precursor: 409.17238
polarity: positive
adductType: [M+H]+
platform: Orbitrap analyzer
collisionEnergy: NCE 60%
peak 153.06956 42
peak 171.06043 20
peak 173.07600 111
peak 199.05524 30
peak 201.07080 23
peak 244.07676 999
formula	C24H22F2N2O2
fragments	244.07676 C14H11FNO2+; 199.05524 C13H8FO+; 173.07600 C12H10F+
smiles	NC(=O)c1ccc(Oc2ccc(CN3CCCC3c3cccc(F)c3)cc2)c(F)c1
